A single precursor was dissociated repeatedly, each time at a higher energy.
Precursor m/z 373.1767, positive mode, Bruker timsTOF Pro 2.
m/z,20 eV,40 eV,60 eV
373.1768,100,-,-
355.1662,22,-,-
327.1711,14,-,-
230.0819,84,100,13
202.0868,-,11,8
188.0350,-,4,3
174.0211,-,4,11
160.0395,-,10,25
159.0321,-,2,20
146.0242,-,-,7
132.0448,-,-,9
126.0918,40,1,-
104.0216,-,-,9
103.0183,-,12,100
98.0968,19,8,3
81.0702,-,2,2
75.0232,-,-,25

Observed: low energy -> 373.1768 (C20H25N2O5+) base peak; high energy -> 103.0183 (C7H3O+) base peak.
Selected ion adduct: [M+H]+. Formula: C20H24N2O5. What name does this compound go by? 1-(2-butyl-1,3-dioxo-2,3-dihydro-1H-isoindole-5-carbonyl)-6-methylpiperidine-3-carboxylic acid. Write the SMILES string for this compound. CCCCN1C(=O)c2ccc(C(=O)N3CC(C(=O)O)CCC3C)cc2C1=O.
